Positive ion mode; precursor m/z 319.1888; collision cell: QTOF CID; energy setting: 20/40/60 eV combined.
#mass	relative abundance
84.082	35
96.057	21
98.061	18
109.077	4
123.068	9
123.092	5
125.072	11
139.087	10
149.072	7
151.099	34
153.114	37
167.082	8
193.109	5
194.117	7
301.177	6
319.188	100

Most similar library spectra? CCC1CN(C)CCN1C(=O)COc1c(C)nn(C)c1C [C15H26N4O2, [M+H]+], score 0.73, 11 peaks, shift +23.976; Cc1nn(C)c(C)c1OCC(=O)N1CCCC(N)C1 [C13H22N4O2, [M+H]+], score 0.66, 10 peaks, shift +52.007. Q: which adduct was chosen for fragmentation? [M+H]+. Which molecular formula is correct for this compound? C15H22N6O2. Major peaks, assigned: 153.114 C7H13N4+; 151.099 C7H11N4+; 98.061 C5H8NO+; 96.057 C4H6N3+; 84.082 C5H10N+. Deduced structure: Cc1nn(C)c(C)c1OCC(=O)N1CCCCC1c1nc[nH]n1.
